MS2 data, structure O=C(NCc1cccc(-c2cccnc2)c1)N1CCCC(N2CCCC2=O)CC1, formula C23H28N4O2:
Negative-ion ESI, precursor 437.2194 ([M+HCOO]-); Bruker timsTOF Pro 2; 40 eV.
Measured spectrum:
209.0729 (999)
391.2073 (259)
183.0890 (164)
84.0453 (150)
CCS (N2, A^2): 211.6
